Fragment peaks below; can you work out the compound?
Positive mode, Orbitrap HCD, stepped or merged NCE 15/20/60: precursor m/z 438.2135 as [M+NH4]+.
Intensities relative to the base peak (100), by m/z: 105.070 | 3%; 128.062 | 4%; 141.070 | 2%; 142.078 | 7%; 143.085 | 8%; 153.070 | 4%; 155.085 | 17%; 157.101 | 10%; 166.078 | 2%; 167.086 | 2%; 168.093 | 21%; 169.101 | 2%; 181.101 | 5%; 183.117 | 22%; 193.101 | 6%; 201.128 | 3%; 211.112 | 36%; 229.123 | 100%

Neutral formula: C22H28O8
Classification: Lipids and lipid-like molecules / Prenol lipids
Translate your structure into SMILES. C=C1C(=O)OC2C=C(C)C(OC(C)=O)CC=C(C)CC(OC(=O)C(=CCO)CO)C12
The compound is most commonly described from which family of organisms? Asteraceae
